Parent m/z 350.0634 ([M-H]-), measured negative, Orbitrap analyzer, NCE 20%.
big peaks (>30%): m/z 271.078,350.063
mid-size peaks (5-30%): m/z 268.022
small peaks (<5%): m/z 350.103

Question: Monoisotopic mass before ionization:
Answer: 351.0711
Question: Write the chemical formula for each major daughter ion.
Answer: 271.078 C14H13N3OS-, 268.022 C10H10N3O2S2-
Question: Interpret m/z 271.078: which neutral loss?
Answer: CH3O2S
Question: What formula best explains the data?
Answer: C15H17N3O3S2
Question: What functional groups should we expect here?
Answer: amide, aniline nitrogen, sulfonamide, benzene ring, thiazole
Question: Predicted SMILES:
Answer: C=CCCC(=O)Nc1nc(-c2ccc(NS(C)(=O)=O)cc2)cs1
